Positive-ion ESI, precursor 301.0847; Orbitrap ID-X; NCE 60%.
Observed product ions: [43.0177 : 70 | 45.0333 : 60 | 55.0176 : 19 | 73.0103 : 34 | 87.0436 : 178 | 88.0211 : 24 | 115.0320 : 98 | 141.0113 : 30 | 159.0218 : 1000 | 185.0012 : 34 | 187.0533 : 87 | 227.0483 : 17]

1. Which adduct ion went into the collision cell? [M+H]+
2. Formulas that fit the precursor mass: C15H21ClS2 (+0.3 ppm), C12H16N2O5S (-1.9 ppm), C8H12F4N6S (-2.0 ppm), C10H10F2N6O3 (-2.7 ppm), C12H22ClFOS2 (-3.5 ppm); 29 CHNOPSFCl formulas within 5 ppm
3. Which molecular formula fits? C12H16N2O5S
4. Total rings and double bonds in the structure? 6
5. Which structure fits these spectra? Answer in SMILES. CCOC(=O)c1sc(NC(=O)CCCC(=O)O)nc1C
